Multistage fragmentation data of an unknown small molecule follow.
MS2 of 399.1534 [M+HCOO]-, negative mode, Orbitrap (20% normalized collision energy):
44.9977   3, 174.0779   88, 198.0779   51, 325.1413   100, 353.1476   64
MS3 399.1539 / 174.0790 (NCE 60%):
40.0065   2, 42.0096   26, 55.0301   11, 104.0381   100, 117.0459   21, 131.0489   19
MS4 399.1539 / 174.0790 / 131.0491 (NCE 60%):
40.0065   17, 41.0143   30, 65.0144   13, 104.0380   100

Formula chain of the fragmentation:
C17H19N8O4-, minus C9H11N3O4 gives C8H8N5-, minus CH3N2 gives C7H5N3-
Formula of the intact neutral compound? C16H18N8O2. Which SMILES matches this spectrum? Cn1nnnc1-c1cccc(NC(=O)c2cn(CC3(C)COC3)nn2)c1.
